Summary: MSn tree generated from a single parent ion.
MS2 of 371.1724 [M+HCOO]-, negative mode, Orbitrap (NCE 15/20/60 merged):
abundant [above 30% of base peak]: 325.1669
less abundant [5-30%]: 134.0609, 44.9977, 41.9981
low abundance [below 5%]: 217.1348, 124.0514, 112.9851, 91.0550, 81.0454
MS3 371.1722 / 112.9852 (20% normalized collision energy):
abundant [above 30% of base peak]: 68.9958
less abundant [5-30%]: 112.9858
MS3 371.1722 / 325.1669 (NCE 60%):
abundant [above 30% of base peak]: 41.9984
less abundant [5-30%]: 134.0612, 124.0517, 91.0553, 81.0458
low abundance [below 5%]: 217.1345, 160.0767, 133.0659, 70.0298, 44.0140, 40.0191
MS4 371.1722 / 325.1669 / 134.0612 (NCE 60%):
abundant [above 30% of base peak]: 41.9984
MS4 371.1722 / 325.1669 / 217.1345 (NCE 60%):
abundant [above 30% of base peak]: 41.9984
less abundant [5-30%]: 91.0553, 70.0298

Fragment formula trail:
C19H23N4O4-, minus CH2O2 gives C18H21N4O2-, minus C10H13N3O gives C8H8NO-
C19H23N4O4-, minus CH2O2 gives C18H21N4O2-, minus C5H4N2O gives C13H17N2O-
Question: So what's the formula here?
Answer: C18H22N4O2
Question: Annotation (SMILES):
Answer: Cc1cc(C(=O)N2CCC(NC(=O)c3ccccc3C)CC2)n[nH]1
